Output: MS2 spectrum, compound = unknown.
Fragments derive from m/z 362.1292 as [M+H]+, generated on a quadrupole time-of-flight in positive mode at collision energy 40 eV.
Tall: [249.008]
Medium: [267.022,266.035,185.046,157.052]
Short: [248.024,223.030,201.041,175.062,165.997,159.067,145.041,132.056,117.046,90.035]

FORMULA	C16H19N5O3S
SMILES	O=C(NC1CCCCCC1)c1nc2n(n1)-c1ccccc1S(=O)(=O)N2
